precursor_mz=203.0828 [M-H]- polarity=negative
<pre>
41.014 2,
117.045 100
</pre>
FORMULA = C11H12N2O2
FRAGMENTS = 117.045 C7H5N2-
SMILES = CC(Cn1cnc2ccccc21)C(=O)O
INSTRUMENT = Orbitrap ID-X
COLLISION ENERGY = NCE 60
